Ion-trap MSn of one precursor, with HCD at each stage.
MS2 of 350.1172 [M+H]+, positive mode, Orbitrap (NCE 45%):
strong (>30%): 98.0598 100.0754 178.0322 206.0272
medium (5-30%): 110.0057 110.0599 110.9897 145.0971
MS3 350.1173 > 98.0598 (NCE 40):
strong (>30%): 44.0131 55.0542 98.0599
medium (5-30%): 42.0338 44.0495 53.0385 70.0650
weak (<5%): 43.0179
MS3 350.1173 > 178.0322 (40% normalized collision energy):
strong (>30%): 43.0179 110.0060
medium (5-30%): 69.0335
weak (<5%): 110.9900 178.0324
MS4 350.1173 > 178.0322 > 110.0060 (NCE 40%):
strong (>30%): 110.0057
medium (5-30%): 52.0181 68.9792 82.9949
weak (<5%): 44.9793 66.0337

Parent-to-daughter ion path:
C16H20N3O4S+ -(C11H12N2O3S)-> C5H8NO+
C16H20N3O4S+ -(C7H12N2O3)-> C9H8NOS+
Formula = C16H19N3O4S
Smiles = Cc1oc(-c2cccs2)nc1CC(=O)N1CCC(O)(C(N)=O)CC1
